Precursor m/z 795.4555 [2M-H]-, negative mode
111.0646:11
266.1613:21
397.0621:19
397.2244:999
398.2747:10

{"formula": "C22H30N4O3", "fragments": "397.2244 C22H29N4O3-", "instrument": "Bruker timsTOF Pro 2", "collision_energy": "60 eV", "ccs": "271.9"}
